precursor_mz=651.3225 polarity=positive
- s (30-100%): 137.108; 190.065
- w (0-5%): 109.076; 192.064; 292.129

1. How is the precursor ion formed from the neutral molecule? [2M+H]+
2. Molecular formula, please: C14H23N5O2S
3. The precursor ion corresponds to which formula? C28H47N10O4S2+
4. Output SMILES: CCC(NS(=O)(=O)c1cn(C(C)C)cn1)c1cnn(CC)c1
5. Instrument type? Bruker timsTOF Pro 2
6. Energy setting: 40 eV
7. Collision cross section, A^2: 246.1
